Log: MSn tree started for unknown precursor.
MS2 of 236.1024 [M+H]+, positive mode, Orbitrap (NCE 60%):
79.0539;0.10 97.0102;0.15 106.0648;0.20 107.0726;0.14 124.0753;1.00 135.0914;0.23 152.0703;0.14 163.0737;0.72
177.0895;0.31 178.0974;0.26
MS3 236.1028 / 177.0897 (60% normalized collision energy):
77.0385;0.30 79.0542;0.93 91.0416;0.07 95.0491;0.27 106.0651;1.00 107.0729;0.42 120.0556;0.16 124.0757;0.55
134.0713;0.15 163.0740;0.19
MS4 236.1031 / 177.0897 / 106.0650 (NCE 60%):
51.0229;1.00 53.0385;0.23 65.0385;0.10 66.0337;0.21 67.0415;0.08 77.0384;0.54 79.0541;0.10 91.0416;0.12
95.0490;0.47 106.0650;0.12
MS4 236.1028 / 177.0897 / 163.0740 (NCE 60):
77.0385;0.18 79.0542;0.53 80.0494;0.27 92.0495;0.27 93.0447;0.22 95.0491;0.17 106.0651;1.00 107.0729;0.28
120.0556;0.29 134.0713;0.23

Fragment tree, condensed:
C11H14N3O3+, minus C2H3O2 gives C9H11N3O+, minus CH2 gives C8H9N3O+
- Which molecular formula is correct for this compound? C11H13N3O3
- Write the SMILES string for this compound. Cc1cc(C)c2c(OCC(=O)O)nn(C)c2n1
